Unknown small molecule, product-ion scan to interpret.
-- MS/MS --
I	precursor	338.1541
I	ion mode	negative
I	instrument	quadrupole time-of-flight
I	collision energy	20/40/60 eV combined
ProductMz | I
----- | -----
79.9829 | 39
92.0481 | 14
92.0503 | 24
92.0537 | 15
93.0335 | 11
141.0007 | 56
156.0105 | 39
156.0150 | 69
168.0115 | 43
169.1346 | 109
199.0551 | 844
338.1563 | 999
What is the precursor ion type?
[M-H]-
Exact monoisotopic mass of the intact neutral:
339.1617
What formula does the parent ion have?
C16H24N3O3S-
Main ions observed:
169.1346 C9H17N2O-, 168.0115 C7H6NO2S-, 156.0150 C6H6NO2S-, 141.0007 C6H5O2S-, 79.9829 H2NO2S-
Propose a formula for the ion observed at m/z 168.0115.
C7H6NO2S-
How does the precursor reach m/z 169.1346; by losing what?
C7H7NO2S
Formula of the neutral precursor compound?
C16H25N3O3S
Calculate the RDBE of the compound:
6
Contained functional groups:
amide; tertiary amine; sulfonamide; benzene ring; piperidine
Molecular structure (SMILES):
CC1CC(C(=O)N(C)Cc2ccccc2S(N)(=O)=O)CCN1C
